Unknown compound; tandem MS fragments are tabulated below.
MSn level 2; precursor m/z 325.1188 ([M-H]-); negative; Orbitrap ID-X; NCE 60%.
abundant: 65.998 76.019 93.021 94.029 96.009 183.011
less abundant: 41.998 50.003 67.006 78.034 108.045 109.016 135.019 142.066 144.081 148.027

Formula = C18H18N2O4
Smiles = n1c(C(=O)O)cc(OC)cc1C(=O)NCC1(c2ccccc2)CC1
